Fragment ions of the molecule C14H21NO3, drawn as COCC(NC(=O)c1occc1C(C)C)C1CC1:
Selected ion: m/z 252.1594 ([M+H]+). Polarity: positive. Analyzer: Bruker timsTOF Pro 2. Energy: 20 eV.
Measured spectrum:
Major [over 30%]: 137.0603, 154.0868
Moderate [5 to 30%]: 67.0551, 99.0812, 220.1339, 252.1601
Minor [up to 5%]: 123.0810, 210.1134
